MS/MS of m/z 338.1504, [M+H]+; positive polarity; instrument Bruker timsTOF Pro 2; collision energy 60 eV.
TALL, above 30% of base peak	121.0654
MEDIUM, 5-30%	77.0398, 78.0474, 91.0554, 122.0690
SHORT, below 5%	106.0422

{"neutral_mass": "337.1426", "formula": "C19H19N3O3", "rdbe": "12", "groups": "methoxy, aniline nitrogen, benzene ring", "smiles": "COc1ccc(CNc2nccn(-c3ccc(OC)cc3)c2=O)cc1", "name": "1-(4-methoxyphenyl)-3-{[(4-methoxyphenyl)methyl]amino}-1,2-dihydropyrazin-2-one"}
